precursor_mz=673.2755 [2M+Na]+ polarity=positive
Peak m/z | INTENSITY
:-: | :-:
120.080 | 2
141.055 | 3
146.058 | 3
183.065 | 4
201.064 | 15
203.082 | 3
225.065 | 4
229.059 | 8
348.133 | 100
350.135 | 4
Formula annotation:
C18H19N3O3
Peak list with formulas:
348.133 C18H19N3NaO3+, 229.059 C10H10N2NaO3+, 203.082 C11H11N2O2+, 201.064 C9H10N2NaO2+, 146.058 C7H9NNaO+
Translate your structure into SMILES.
C1CCc2c(C(=O)NCC(=O)N3CCc4ccccc43)noc2C1
Instrument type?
Bruker timsTOF Pro 2
Energy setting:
60 eV
CCS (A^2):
251.3
